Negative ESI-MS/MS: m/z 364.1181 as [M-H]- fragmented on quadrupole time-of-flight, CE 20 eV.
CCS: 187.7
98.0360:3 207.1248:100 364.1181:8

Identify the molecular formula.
C16H20ClN5O3
Annotated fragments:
207.1248 C10H15N4O-
What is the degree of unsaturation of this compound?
9
Structural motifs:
urea; pyrrolidine; furan; aryl chloride
SMILES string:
Cn1c(C2C(C3CC3)CCN2C(=O)NCc2ccc(Cl)o2)n[nH]c1=O
